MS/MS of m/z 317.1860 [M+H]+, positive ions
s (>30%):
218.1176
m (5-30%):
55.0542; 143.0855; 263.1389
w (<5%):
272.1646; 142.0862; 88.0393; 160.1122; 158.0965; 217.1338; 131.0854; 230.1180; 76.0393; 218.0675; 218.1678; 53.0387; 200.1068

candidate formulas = C18H24N2O3 (+0.1 ppm), C8H22F2N8O3 (+1.4 ppm), C11H21FN8O2 (+5.0 ppm); 14 CHNOPSFCl formulas within 5 ppm
formula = C18H24N2O3
fragments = 272.1646 C17H22NO2+; 263.1389 C14H19N2O3+; 218.1176 C13H16NO2+; 143.0855 C11H11+; 142.0862 C7H12NO2+; 55.0542 C4H7+
smiles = NC(=O)C1(c2ccccc2)CCN(C(=O)COCC2CC2)CC1
name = 1-[2-(cyclopropylmethoxy)acetyl]-4-phenylpiperidine-4-carboxamide
instrument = Orbitrap ID-X
collision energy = NCE 30
